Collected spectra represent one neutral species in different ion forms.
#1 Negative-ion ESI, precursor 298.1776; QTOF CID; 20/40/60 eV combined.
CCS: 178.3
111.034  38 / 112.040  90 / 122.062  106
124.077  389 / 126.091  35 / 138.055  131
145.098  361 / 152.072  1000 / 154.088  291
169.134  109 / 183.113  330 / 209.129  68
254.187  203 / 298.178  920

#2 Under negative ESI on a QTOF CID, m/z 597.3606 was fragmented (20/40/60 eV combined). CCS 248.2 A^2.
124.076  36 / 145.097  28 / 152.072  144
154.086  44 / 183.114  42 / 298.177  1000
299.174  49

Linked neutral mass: 299.1849 from 298.1776 as [M-H]-; 299.1839 from 597.3606 as [2M-H]-
formula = C14H25N3O4
fragments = from the [M-H]- precursor, 183.113 C9H15N2O2-, 154.088 C8H12NO2-, 152.072 C8H10NO2-, 145.098 C6H13N2O2-, 124.077 C7H10NO-
smiles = CC(C)N1CC(C(=O)N(CCN(C)C)CC(=O)O)CC1=O
